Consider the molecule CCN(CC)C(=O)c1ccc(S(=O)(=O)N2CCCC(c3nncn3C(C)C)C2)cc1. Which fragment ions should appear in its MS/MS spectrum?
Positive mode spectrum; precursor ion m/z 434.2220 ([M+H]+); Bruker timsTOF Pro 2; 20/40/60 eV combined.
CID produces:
{"peakList": [[77.0393, 2.6, "C6H5+"], [96.0562, 4.4, "C4H6N3+"], [105.0339, 10.8, "C7H5O+"], [109.0672, 2.0], [122.0717, 2.9, "C6H8N3+"], [123.0683, 2.1], [148.1123, 2.8, "C10H14N+"], [151.0982, 10.9, "C7H11N4+"], [186.0918, 2.6], [227.1245, 2.5], [255.1243, 29.2], [319.0864, 76.9, "C14H15N4O3S+"], [337.0970, 5.7], [361.1329, 2.5, "C17H21N4O3S+"], [392.1755, 24.5, "C18H26N5O3S+"], [434.2233, 100.0, "C21H32N5O3S+"]]}
Ion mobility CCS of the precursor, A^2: 201.2
